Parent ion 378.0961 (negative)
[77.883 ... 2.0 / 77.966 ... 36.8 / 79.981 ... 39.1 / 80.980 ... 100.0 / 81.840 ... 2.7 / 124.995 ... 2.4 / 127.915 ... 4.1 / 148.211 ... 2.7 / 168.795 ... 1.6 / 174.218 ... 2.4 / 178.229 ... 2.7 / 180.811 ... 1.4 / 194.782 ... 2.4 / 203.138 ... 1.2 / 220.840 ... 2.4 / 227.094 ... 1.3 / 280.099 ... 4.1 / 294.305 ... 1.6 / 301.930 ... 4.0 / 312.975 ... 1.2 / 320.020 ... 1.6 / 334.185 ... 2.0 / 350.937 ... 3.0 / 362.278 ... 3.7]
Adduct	[M-H]-
Formula	C17H21N3O3S2
Fragments	80.980 C4HS-, 79.981 H2NO2S-, 77.966 NO2S-
Name	N-[2-(azepan-1-yl)phenyl]-5-sulfamoylthiophene-3-carboxamide
Smiles	N1(c2ccccc2NC(=O)c2csc(S(N)(=O)=O)c2)CCCCCC1
Instrument	Bruker timsTOF Pro 2
Collision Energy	40 eV
Ccs	205.7
